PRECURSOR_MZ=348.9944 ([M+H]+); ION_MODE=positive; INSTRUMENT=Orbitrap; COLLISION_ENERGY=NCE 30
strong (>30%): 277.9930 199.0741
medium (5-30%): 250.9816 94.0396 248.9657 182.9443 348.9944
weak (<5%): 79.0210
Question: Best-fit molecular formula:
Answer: C13H9BrN4O3
Question: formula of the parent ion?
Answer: C13H10BrN4O3+
Question: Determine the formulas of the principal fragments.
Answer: 277.9930 C11H9BrN3O+, 250.9816 C10H8BrN2O+, 248.9657 C10H6BrN2O+, 199.0741 C11H9N3O+, 94.0396 C4H4N3+
Question: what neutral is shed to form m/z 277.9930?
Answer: C2HNO2
Question: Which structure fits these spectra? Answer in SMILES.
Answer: O=C1CN(N=Cc2ncc(-c3ccc(Br)cc3)o2)C(=O)N1
Question: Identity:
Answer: Azumolene
